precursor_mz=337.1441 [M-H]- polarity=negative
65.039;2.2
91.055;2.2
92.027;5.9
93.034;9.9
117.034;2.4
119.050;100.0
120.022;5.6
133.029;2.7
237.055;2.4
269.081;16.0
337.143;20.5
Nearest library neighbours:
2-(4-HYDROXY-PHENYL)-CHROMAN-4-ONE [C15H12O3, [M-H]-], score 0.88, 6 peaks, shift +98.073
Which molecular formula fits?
C21H22O4
Q: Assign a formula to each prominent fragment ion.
269.081 C16H13O4-; 120.022 C7H4O2-; 119.050 C8H7O-; 93.034 C6H5O-; 92.027 C6H4O-
List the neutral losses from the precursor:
C5H8 (isoprene (C5H8)) to 269.081
Can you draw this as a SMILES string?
COc1cc2c(cc1CC=C(C)C)C(=O)CC(c1ccc(O)cc1)O2
Can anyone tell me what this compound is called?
Bavachinin
What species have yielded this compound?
Cullen corylifolium
Which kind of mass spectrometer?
Orbitrap ID-X, MSn scans merged into one pseudo-MS2
Energy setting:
stepped or merged NCE 20/30/40/60
